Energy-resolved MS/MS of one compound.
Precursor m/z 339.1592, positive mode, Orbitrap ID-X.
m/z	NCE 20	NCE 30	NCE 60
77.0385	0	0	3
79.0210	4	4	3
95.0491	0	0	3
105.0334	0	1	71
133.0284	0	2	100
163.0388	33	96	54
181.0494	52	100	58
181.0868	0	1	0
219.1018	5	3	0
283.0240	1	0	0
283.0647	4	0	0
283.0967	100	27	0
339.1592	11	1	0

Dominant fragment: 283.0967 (C17H15O4+) at low energy, 133.0284 (C8H5O2+) at high energy.
1. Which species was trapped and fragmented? [M+H]+
2. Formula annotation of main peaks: 283.0967 C17H15O4+; 163.0388 C9H7O3+; 133.0284 C8H5O2+; 105.0334 C7H5O+
3. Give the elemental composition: C21H22O4
4. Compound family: Phenylpropanoids and polyketides > Linear 1,3-diarylpropanoids
5. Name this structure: 4-Hydroxyderricin
6. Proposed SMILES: COc1ccc(C(=O)C=Cc2ccc(O)cc2)c(O)c1CC=C(C)C
7. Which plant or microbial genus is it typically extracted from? Angelica
